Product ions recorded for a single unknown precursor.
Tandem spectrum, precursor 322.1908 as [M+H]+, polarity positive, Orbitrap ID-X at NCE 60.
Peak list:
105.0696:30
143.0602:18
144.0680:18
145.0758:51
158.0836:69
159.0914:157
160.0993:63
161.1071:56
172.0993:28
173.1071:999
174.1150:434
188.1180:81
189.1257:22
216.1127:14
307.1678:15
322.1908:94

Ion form [M+H]+; neutral M computed as 322.1908 - 1.0073 = 321.1835.
8 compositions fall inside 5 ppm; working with C20H23N3O (-1.8 ppm; RDBE 11).
Observed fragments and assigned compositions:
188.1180 C11H14N3+, loss of C9H10O
174.1150 C11H14N2+, loss of C9H10NO
173.1071 C11H13N2+, loss of C9H11NO
161.1071 C10H13N2+, loss of C10H11NO
160.0993 C10H12N2+, loss of C10H12NO
159.0914 C10H11N2+, loss of C10H13NO
158.0836 C10H10N2+, loss of C10H14NO
Cleavage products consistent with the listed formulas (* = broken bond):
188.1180 *NCc1ccc2c(c1)nc(CC)n2C
174.1150 *Cc1ccc2c(c1)nc(CC)n2C
173.1071 *Cc1ccc2c(c1)nc(CC)n2C
161.1071 *c1ccc2c(c1)nc(CC)n2C
The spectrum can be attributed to N-[(2-ETHYL-1-METHYL-1H-1,3-BENZODIAZOL-5-YL)METHYL]-2-(2-METHYLPHENYL)ACETAMIDE, C20H23N3O, CCc1nc2cc(CNC(=O)Cc3ccccc3C)ccc2n1C.
